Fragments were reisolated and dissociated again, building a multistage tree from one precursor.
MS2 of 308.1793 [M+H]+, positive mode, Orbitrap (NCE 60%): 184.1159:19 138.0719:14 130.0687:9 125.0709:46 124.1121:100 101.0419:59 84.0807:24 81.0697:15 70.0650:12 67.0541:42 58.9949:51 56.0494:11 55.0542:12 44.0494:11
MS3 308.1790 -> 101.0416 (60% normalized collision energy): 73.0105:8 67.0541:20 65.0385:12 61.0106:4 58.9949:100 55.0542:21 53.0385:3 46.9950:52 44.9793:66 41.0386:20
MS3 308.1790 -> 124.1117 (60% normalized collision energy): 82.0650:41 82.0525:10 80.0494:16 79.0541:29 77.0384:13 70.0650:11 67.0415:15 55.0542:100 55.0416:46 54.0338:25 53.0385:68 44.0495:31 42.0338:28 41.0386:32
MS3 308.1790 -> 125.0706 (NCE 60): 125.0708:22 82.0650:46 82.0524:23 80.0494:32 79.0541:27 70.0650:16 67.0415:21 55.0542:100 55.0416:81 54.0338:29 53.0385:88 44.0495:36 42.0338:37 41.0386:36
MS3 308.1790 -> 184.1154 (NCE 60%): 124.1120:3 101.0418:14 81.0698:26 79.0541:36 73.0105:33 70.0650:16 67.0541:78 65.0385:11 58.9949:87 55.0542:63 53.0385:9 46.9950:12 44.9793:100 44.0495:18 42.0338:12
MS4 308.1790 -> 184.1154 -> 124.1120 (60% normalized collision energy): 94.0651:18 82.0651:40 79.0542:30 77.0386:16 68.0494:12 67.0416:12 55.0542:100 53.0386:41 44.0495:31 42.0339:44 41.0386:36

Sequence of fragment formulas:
C16H26N3OS+ -(C11H17N3O)-> C5H9S+
C16H26N3OS+ -(C8H12N2OS)-> C8H14N+
C16H26N3OS+ -(C10H17NS)-> C6H9N2O+
C16H26N3OS+ -(C6H8N2O)-> C10H18NS+ -(C2H4S)-> C8H14N+
Formula	C16H25N3OS
Smiles	c1(CC)cnc(OC2CCN(C3CCSCC3)CC2)nc1
